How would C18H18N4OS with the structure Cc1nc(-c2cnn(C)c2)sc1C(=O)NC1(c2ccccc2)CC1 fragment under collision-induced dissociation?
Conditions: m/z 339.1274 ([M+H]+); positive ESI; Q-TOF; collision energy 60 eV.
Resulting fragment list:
Big peaks [over 30%]: 125.0171 112.0216 108.0558 | Mid-size peaks [5 to 30%]: 180.0596 165.0360 153.0483 139.0323 138.0253 126.0375 124.0217 117.0694 115.0540 91.0542 73.0105 72.0031 70.9953
